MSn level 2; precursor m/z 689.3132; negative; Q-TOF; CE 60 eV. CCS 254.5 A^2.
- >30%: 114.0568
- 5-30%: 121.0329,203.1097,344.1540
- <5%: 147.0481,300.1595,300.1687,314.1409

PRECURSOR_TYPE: [2M-H]-
Formula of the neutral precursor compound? C16H27NO5S
Moieties: carboxylic acid, amide, sulfone, pyrrolidine
Can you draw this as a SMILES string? CC(C)C(C(=O)N1CCC(C(=O)O)C1)S(=O)(=O)C1CCCCC1
